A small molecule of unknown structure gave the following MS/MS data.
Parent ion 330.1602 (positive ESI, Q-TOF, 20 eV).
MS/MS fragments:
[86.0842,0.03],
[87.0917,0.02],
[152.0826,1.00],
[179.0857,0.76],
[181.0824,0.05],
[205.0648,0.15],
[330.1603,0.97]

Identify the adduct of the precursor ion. [M+H]+
What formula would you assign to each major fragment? 205.0648 C7H13N2O3S+, 179.0857 C6H15N2O2S+, 152.0826 C7H10N3O+
What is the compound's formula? C13H23N5O3S
SMILES: CCc1nn(C)cc1NC(=O)N1CCN(S(=O)(=O)CC)CC1
